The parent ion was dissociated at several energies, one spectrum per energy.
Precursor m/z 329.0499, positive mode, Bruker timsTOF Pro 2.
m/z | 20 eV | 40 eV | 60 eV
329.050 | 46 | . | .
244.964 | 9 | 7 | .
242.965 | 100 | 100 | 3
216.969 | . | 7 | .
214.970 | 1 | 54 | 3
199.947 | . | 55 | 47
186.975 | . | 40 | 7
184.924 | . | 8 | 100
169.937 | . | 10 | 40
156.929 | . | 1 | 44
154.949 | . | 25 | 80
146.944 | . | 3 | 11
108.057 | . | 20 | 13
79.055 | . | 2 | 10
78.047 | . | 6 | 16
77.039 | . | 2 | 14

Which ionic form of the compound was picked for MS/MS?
[M+H]+
Q: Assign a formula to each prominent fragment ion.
242.965 C9H8BrO3+, 214.970 C8H8BrO2+, 199.947 C7H5BrO2+, 186.975 C7H8BrO+, 169.937 C6H3BrO+, 154.949 C6H4Br+, 108.057 C7H8O+, 77.039 C6H5+
Formula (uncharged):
C13H17BrN2O3
Best-matching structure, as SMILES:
COc1cc(C(=O)N2CCC(N)C2)cc(OC)c1Br
